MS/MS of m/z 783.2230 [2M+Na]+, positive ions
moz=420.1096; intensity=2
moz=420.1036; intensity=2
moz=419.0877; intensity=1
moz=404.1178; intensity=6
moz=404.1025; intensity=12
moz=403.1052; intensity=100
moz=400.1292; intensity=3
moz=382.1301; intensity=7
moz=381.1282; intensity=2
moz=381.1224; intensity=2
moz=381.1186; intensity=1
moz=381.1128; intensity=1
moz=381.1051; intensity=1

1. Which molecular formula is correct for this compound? C21H17FN2O4
2. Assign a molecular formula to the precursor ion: C42H34F2N4NaO8+
3. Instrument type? Bruker timsTOF Pro 2
4. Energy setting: 20 eV
5. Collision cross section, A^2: 261.4
